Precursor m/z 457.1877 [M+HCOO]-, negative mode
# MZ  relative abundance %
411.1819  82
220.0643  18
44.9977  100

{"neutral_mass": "412.1899", "candidate_formulas": "C25H24N4O2 (-1.0 ppm), C15H30F2N6OS2 (+1.1 ppm), C10H25F5N10S (-2.3 ppm), C23H23F3N4 (+4.9 ppm); 55 CHNOPSFCl formulas within 5 ppm", "formula": "C25H24N4O2", "fragments": "411.1819 C25H23N4O2-, 220.0643 C14H8N2O-", "neutral_losses": "CH2O2 (formic acid from the adduct) to 411.1819", "groups": "amide; benzene ring; pyridine", "smiles": "CC(C)Cn1c(=O)c(-c2ccc(C(=O)NCc3ccncc3)cc2)nc2ccccc21", "name": "4-[4-(2-METHYLPROPYL)-3-OXO-3,4-DIHYDROQUINOXALIN-2-YL]-N-[(PYRIDIN-4-YL)METHYL]BENZAMIDE", "instrument": "Orbitrap ID-X", "collision_energy": "merged NCE 15/20/60"}
